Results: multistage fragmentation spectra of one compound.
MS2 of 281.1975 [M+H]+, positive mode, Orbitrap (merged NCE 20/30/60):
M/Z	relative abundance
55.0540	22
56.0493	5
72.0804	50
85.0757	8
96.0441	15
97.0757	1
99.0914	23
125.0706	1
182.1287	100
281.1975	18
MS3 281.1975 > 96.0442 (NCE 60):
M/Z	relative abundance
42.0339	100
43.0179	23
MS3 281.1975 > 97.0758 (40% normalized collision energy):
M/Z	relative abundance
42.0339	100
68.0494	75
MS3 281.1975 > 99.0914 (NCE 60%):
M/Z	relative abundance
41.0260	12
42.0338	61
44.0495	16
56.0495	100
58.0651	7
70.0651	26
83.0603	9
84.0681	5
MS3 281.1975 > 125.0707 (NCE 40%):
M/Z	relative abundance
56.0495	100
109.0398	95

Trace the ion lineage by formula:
C14H25N4O2+ -(C9H19N3O)-> C5H6NO+
C14H25N4O2+ -(C9H16N2O2)-> C5H9N2+
C14H25N4O2+ -(C9H14N2O2)-> C5H11N2+
C14H25N4O2+ -(C8H16N2O)-> C6H9N2O+
1. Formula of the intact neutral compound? C14H24N4O2
2. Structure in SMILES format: Cc1cc(CN2CCN(C(=O)C(N)C(C)C)CC2)on1
